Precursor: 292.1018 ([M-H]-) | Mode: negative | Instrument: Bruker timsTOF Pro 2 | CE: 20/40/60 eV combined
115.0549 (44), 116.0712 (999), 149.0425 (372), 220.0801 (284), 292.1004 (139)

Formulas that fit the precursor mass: C15H19NO3S (+1.7 ppm), C11H18F2N3O2P (-4.8 ppm), C12H23NO3S2 (-9.8 ppm); 26 CHNOPSFCl formulas within 10 ppm
What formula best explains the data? C15H19NO3S
Ion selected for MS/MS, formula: C15H18NO3S-
Product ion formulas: 220.0801 C12H14NOS-; 149.0425 C9H9S-; 116.0712 C5H10NO2-; 115.0549 C9H7-
Calc. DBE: 7
Propose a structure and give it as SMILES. CCN(CCC(=O)O)C(=O)C1SCCc2ccccc21
